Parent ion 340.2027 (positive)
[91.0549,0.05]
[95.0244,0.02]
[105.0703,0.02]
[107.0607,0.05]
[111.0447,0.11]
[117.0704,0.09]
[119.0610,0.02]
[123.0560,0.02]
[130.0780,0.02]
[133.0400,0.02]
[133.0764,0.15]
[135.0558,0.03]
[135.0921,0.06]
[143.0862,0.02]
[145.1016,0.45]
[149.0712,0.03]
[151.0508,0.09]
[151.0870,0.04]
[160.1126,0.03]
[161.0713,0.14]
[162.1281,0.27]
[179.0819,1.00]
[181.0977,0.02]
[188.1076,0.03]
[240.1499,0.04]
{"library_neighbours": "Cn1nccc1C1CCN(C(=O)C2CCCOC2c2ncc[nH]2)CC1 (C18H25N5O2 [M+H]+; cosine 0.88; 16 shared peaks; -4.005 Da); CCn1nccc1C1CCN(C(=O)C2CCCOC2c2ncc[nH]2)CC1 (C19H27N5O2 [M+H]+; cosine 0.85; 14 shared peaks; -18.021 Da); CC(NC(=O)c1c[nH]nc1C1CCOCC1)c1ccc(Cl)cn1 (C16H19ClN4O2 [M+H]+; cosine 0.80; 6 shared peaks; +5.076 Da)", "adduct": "[M+H]+", "formula": "C20H25N3O2", "smiles": "CC1(C)CN(C(=O)C2CCCOC2c2ncc[nH]2)Cc2ccccc21", "instrument": "Bruker timsTOF Pro 2", "collision_energy": "40 eV", "ccs": "182.2"}
